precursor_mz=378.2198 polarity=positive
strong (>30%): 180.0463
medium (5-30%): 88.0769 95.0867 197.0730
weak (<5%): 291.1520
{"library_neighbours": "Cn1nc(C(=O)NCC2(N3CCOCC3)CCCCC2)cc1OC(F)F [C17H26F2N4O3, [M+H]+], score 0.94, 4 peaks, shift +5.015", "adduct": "[M+H]+", "formula": "C20H28FN3O3", "fragments": "291.1520 C16H20FN2O2+; 197.0730 C9H10FN2O2+; 180.0463 C9H7FNO2+; 95.0867 C7H11+; 88.0769 C4H10NO+", "neutral_losses": "C4H9NO (morpholine) to 291.1520", "rdbe": "8", "smiles": "CC(=O)Nc1ccc(F)c(C(=O)NCC2(N3CCOCC3)CCCCC2)c1", "name": "5-acetamido-2-fluoro-N-{[1-(morpholin-4-yl)cyclohexyl]methyl}benzamide", "instrument": "Bruker timsTOF Pro 2", "collision_energy": "40 eV", "ccs": "191.6"}
